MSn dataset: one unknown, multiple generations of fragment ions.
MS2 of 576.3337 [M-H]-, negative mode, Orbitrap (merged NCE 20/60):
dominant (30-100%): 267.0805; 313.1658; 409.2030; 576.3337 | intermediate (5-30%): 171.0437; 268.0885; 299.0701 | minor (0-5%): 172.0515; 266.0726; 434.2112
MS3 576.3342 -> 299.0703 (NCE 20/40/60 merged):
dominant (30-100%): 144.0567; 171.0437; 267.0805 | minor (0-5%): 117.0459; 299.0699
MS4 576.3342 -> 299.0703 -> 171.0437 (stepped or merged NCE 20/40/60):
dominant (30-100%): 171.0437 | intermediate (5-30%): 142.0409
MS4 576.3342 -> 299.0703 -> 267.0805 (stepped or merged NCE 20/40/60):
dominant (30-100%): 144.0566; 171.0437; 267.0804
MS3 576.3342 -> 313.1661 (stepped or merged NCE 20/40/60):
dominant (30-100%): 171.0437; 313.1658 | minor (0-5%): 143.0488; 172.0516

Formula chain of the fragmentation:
C33H43FN5O3- -(C16H22FNO)-> C17H21N4O2-
- Molecular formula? C33H44FN5O3
- Known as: Belizatinib
- SMILES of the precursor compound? CC(C)NC(=O)C1CCC(n2c(NC(=O)c3ccc(F)cc3)nc3ccc(CN4CCC(C(C)(C)O)CC4)cc32)CC1
